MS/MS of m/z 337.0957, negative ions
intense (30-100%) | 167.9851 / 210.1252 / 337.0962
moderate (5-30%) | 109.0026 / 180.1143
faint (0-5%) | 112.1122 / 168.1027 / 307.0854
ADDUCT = [M-H]-
CANDIDATE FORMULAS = C13H21F2N2O2PS (+0.1 ppm), C12H17F3N4O2S (+1.6 ppm), C11H19ClF4N2O3 (+2.8 ppm), C12H20FN2O6P (-3.9 ppm), C9H15F5N4O4 (+4.8 ppm); 83 CHNOPSFCl formulas within 10 ppm
FORMULA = C12H17F3N4O2S
FRAGMENTS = 167.9851 C3HF3N3S-
RDBE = 5
SMILES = CC(C)CC1COCCN1C(=O)Nc1nnc(C(F)(F)F)s1
INSTRUMENT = Bruker timsTOF Pro 2
COLLISION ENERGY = 40 eV
CCS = 174.6
